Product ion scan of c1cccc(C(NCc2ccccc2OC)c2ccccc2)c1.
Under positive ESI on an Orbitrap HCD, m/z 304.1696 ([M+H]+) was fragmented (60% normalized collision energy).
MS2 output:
Ion m/z | norm. int. [%] | ion
:--- | :--- | :---
152.0616 | 38 | 
165.0695 | 38 | C13H9+
166.0774 | 14 | C13H10+
167.0851 | 100 | C13H11+
